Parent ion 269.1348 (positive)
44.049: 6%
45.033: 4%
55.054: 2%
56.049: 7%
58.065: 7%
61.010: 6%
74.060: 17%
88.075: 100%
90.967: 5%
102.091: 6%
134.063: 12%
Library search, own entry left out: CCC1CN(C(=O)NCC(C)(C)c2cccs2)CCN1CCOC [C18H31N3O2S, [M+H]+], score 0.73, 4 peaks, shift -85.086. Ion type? [M+H]+. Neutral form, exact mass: 268.1279. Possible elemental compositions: C10H24N2O2S2 (-1.5 ppm), C10H19ClF2N4 (+3.3 ppm), C12H25ClO2S (+4.3 ppm); 11 CHNOPSFCl formulas within 5 ppm. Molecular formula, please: C10H24N2O2S2. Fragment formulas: 134.063 C5H12NOS+, 102.091 C5H12NO+, 88.075 C4H10NO+, 74.060 C3H8NO+, 61.010 C2H5S+, 58.065 C3H8N+, 56.049 C3H6N+, 44.049 C2H6N+. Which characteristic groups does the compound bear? alcohol; tertiary amine. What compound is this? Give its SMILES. CN(CCO)CCSSCCN(C)CCO. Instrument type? Orbitrap ID-X. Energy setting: 60% (normalized).
